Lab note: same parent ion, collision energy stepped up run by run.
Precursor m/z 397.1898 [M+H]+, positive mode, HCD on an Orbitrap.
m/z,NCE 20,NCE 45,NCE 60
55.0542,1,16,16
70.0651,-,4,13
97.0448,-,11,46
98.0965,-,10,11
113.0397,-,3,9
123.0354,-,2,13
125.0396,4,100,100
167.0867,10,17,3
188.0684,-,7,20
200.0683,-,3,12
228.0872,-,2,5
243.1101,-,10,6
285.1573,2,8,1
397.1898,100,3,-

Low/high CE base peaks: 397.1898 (C21H25F4N2O+) / 125.0396 (C7H6FO+).
Fragments	243.1101 C12H14F3N2+; 200.0683 C10H9F3N+; 188.0684 C9H9F3N+; 167.0867 C10H12FO+; 125.0396 C7H6FO+; 98.0965 C6H12N+; 97.0448 C6H6F+; 70.0651 C4H8N+
Formula	C21H24F4N2O
Name	1-[4-(4-fluorophenoxy)butyl]-4-[3-(trifluoromethyl)phenyl]piperazine
Smiles	Fc1ccc(OCCCCN2CCN(c3cccc(C(F)(F)F)c3)CC2)cc1
